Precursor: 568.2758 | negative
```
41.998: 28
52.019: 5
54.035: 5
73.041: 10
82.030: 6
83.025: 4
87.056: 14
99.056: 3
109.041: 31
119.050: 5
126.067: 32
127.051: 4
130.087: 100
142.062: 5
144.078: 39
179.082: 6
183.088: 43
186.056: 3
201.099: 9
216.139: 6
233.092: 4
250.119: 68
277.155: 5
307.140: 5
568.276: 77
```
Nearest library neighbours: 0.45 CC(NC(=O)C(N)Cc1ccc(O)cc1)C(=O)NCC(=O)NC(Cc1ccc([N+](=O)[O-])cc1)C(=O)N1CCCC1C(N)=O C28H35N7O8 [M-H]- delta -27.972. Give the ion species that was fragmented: [M-H]-. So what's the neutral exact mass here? 569.2849. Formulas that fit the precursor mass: C29H39N5O7 (-3.3 ppm), C22H41F2N7O6S (+4.2 ppm), C30H43N5O2S2 (-4.8 ppm), C36H41FNO2P (-5.0 ppm); 156 CHNOPSFCl formulas within 5 ppm. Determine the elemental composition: C29H39N5O7. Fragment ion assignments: 250.119 C12H16N3O3-; 183.088 C7H11N4O2-; 144.078 C5H10N3O2-; 130.087 C6H12NO2-; 126.067 C5H8N3O-; 109.041 C5H5N2O-; 87.056 C3H7N2O-; 41.998 CNO-. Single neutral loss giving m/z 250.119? C17H22N2O4. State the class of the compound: Amino acids, peptides, and analogues. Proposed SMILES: CC(C)CC(NC(=O)C(Cc1ccccc1)NC(=O)CNC(=O)C(C)NC(=O)C(N)Cc1ccc(O)cc1)C(=O)O. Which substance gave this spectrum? DADLE. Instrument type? Orbitrap ID-X, MSn scans merged into one pseudo-MS2. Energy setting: NCE 20/40/45/60 merged.
